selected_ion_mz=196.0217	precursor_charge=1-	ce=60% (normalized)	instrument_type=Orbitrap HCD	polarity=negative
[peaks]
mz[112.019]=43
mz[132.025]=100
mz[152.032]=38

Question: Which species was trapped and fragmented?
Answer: [M-H]-
Question: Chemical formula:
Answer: C9H5F2NO2
Question: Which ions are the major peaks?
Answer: 152.032 C8H4F2N-, 132.025 C8H3FN-, 112.019 C8H2N-
Question: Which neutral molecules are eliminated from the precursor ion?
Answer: CO2 (carbon dioxide) to 152.032
Question: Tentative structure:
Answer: O=C(O)c1cc2c(F)cc(F)cc2[nH]1
